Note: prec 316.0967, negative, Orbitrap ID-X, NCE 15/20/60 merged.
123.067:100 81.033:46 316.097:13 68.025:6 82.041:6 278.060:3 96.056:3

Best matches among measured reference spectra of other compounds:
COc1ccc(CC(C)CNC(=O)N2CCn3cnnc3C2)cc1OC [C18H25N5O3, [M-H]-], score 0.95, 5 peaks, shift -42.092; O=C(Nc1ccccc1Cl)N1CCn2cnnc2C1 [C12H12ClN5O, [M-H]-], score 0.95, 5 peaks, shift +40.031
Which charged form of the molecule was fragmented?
[M-H]-
State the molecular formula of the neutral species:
C15H16ClN5O
Detected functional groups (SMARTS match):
urea, benzene ring, aryl chloride
Structure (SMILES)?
O=C(NC1CCc2c(Cl)cccc21)N1CCn2cnnc2C1
